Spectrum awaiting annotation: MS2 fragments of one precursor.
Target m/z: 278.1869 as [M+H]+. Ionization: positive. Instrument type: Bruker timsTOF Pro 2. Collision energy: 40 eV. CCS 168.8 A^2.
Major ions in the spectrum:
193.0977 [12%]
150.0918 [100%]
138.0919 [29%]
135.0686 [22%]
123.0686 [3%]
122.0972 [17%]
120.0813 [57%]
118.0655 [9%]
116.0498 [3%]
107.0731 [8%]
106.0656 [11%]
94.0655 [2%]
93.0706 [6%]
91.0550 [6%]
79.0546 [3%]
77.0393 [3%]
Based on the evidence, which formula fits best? C15H23N3O2. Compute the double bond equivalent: 6. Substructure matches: methoxy; urea; pyridine. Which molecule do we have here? 3-cyclopentyl-1-[(2-methoxy-4,6-dimethylpyridin-3-yl)methyl]urea. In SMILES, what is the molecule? COc1nc(C)cc(C)c1CNC(=O)NC1CCCC1.
